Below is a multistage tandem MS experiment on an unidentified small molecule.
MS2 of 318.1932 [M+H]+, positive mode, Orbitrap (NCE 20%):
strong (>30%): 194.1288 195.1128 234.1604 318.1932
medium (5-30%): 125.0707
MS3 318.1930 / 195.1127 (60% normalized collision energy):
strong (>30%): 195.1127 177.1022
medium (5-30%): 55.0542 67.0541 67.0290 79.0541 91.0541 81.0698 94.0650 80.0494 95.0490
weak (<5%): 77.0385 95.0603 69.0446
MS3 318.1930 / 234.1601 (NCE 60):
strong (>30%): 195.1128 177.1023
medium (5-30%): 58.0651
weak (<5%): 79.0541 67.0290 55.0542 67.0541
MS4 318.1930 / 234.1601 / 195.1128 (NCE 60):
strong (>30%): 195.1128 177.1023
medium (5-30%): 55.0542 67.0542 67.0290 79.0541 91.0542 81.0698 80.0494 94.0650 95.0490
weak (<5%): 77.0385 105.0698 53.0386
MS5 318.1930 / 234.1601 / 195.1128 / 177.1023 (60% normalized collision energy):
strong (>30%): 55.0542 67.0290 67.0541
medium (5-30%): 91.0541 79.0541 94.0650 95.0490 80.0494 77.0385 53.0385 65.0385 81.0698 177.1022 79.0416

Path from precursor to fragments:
C16H24N5O2+, minus C3H4N2O gives C13H20N3O+
What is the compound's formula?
C16H23N5O2
What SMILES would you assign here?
Cc1nc(C(C)(C)NC(=O)c2cc(C3CCCCC3)[nH]n2)no1
